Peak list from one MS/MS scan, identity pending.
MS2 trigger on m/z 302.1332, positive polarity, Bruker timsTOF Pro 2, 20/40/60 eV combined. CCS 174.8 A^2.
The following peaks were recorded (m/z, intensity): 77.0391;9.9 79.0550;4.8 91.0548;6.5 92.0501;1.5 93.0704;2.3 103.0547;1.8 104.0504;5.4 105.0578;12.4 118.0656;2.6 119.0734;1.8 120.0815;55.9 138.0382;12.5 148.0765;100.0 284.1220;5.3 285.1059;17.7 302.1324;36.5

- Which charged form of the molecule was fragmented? [M+H]+
- Molecular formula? C16H19N3OS
- What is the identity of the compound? N-[(2-cyclopropyl-1,3-thiazol-4-yl)methyl]-3-(dimethylamino)benzamide
- Connectivity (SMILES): CN(C)c1cccc(C(=O)NCc2csc(C3CC3)n2)c1
